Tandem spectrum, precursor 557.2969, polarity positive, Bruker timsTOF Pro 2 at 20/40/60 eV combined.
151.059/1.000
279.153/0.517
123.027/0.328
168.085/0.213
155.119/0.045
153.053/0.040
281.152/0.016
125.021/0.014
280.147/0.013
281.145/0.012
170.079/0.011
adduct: [2M+H]+
formula: C15H22N2OS
fragments: 279.153 C15H23N2OS+; 151.059 C9H11S+; 123.027 C7H7S+
groups: urea, thioether, benzene ring
name: 3-cyclopentyl-1-{2-[(4-methylphenyl)sulfanyl]ethyl}urea
smiles: Cc1ccc(SCCNC(=O)NC2CCCC2)cc1
